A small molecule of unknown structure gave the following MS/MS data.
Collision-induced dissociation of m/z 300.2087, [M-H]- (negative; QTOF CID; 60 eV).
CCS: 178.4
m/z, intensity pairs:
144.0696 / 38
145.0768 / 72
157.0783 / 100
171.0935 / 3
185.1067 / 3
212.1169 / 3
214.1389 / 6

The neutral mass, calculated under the [M-H]- assumption, is 300.2087 + 1.0073 = 301.2160 Da.
Considering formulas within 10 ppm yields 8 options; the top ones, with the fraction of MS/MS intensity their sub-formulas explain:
C18H27N3O +1.9 ppm, 99%
C15H28FN3O2 -1.9 ppm, 47%
C16H32NO2P -3.6 ppm, 66%
C17H32ClNO -4.2 ppm, 49%
C11H24FN9 +7.0 ppm, 18%
On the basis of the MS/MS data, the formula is C18H27N3O (+1.9 ppm; 7 rings and double bonds).
So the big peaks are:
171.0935 C11H11N2-, loss of C7H15NO
157.0783 C10H9N2-, loss of C8H17NO
145.0768 C9H9N2-, loss of C9H17NO
144.0696 C9H8N2-, loss of C9H18NO
Note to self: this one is Cc1ccc2[nH]c(C3CCCN(CCC(C)(C)O)C3)nc2c1, C18H27N3O.
